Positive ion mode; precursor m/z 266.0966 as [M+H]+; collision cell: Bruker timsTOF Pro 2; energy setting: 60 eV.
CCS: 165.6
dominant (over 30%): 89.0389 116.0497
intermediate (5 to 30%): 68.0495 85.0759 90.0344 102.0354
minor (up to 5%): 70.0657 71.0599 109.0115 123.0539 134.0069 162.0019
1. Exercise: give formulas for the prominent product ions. 116.0497 C8H6N+, 89.0389 C7H5+, 68.0495 C4H6N+
2. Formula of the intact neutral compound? C12H15N3O2S
3. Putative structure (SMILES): Cc1ccc(C#N)cc1S(=O)(=O)NC1CCNC1
